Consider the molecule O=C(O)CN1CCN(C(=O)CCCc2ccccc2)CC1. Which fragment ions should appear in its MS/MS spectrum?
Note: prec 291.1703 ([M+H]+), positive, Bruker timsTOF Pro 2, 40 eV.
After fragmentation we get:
147.081 = 20 [C10H11O+]
145.098 = 57 [C6H13N2O2+]
129.070 = 31 [C10H9+]
128.062 = 6 [C10H8+]
119.085 = 3 [C9H11+]
117.070 = 5 [C9H9+]
105.070 = 6 [C8H9+]
102.055 = 6 [C4H8NO2+]
99.092 = 100 [C5H11N2+]
91.055 = 72 [C7H7+]
84.068 = 4 [C4H8N2+]
70.065 = 7 [C4H8N+]
Collision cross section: 167.4
